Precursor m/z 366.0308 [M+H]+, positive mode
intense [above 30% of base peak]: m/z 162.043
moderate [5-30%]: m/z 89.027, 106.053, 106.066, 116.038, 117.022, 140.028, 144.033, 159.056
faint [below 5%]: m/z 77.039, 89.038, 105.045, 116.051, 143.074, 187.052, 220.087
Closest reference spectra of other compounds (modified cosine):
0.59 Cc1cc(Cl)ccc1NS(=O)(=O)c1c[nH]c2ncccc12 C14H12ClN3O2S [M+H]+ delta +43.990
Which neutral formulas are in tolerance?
C19H6F3N3S (+0.2 ppm), C15H12ClN3O4S (-0.5 ppm), C9H17Cl2N3O6S (+5.5 ppm), C12H11Cl2F2N5O2 (-6.2 ppm); 145 CHNOPSFCl formulas within 10 ppm
Identify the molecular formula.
C15H12ClN3O4S
Tentative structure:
Cc1ccc(NS(=O)(=O)c2ccc3[nH]c(=O)c(=O)[nH]c3c2)cc1Cl
Instrument:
Bruker timsTOF Pro 2
CE:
60 eV
CCS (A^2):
184.1
